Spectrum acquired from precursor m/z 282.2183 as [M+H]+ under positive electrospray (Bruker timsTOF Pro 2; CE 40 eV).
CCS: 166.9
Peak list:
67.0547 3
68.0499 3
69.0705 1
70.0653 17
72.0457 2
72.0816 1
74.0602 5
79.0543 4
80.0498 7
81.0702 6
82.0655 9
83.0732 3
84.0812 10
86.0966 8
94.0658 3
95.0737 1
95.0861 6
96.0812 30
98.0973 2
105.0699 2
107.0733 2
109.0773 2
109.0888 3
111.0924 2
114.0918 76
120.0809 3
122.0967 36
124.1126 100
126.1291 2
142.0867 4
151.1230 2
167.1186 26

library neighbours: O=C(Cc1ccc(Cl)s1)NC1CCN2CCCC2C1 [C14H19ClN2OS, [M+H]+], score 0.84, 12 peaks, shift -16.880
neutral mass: 281.2103
formula: C15H27N3O2
fragments: 167.1186 C9H15N2O+, 124.1126 C8H14N+, 122.0967 C8H12N+, 114.0918 C6H12NO+, 96.0812 C6H10N+, 84.0812 C5H10N+, 82.0655 C5H8N+, 70.0653 C4H8N+
smiles: O=C(CN(CCO)C1CC1)NC1CCN(C2CC2)CC1
name: 2-[cyclopropyl(2-hydroxyethyl)amino]-N-(1-cyclopropylpiperidin-4-yl)acetamide
